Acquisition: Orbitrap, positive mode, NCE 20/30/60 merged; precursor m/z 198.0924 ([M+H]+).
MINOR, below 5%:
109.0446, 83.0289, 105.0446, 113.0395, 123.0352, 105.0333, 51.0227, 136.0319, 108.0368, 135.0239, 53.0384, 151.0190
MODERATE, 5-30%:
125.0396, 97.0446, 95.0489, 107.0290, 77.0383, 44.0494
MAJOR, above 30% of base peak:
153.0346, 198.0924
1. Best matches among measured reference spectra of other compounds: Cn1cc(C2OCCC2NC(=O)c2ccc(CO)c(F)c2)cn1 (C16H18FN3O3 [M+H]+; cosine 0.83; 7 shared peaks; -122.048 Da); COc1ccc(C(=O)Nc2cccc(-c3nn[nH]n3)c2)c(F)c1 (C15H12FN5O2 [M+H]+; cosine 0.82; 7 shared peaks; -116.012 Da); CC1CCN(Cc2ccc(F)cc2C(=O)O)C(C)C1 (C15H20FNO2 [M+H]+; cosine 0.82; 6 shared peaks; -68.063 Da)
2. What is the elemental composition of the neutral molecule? C10H12FNO2
3. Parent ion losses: C2H7N (dimethylamine or ethylamine) to 153.0346
4. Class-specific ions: 109.0446 = fluorobenzyl; 77.0383 = phenyl
5. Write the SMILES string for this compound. CN(C)Cc1cc(C(=O)O)ccc1F
